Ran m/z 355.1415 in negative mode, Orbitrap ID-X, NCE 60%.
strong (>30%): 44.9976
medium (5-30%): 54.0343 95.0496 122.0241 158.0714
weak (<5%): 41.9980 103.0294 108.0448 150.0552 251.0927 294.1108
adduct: [M+HCOO]-
neutral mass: 310.1430
formula: C17H18N4O2
diagnostic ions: 41.9980 = cyanate
smiles: n1ccc(-c2cc(CNC(=O)c3cc(C)oc3C)n(C)n2)cc1
